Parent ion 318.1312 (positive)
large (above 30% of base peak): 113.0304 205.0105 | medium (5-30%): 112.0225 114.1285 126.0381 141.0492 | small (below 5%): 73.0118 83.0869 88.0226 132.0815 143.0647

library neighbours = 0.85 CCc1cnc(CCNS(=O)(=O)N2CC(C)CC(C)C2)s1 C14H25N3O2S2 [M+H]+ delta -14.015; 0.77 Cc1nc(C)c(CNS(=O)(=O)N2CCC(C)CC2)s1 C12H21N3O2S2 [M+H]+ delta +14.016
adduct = [M+H]+
candidate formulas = C10H24FN3O3S2 (-1.2 ppm), C13H23N3O2S2 (+2.4 ppm), C10H19ClF3N5O (+2.8 ppm); 44 CHNOPSFCl formulas within 10 ppm
formula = C13H23N3O2S2
rdbe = 4
smiles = Cc1csc(CCNS(=O)(=O)N(C)C2CCCCC2)n1
instrument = Bruker timsTOF Pro 2
collision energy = 40 eV
ccs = 172.5
